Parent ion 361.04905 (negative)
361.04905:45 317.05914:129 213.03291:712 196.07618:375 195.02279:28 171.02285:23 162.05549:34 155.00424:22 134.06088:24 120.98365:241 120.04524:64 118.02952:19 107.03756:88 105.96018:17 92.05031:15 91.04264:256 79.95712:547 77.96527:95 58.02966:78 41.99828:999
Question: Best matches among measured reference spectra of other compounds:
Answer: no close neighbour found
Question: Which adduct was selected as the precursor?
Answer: [M-H]-
Question: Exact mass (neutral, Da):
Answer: 362.0573
Question: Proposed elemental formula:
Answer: C16H14N2O6S
Question: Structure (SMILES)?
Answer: c1cc(S(=O)(=O)NC(C)=O)ccc1NC(=O)c1ccccc1C(=O)O
Question: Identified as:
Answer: Phthalylsulfacetamide
Question: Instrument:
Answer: Orbitrap ID-X, MSn scans merged into one pseudo-MS2
Question: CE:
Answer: merged NCE 15/20/40/60
